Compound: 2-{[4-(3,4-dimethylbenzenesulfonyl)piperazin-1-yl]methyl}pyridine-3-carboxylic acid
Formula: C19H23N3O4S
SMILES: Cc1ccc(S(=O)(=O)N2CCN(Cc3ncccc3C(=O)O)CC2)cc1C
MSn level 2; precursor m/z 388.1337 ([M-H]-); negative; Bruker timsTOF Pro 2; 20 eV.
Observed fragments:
**Strong** 344.144	388.134
**Medium** 169.032
**Weak** 168.025
Collision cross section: 206.2
